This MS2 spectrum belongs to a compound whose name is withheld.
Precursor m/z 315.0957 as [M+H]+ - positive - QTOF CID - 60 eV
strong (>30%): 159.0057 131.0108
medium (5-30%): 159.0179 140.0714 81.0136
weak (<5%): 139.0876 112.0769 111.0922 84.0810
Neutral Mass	314.0878
Precursor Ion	C14H14F3N2O3+
Diagnostic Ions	84.0810 = tetrahydropyridinium (piperidine type)
Formula	C14H13F3N2O3
Smiles	O=C(NCCN1C(=O)CCCC1=O)c1cc(F)c(F)c(F)c1
